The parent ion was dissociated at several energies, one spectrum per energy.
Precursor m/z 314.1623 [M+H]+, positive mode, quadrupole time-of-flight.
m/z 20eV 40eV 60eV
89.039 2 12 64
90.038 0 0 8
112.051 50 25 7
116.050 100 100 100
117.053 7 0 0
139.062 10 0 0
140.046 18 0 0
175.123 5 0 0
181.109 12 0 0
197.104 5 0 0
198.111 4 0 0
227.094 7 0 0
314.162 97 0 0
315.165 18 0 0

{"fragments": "181.109 C8H13N4O+; 140.046 C5H6N3O2+; 116.050 C8H6N+; 112.051 C4H6N3O+; 89.039 C7H5+", "formula": "C16H19N5O2", "smiles": "n1cn(C)c(=O)n1CC(=O)N(CCC)Cc1ccc(C#N)cc1"}
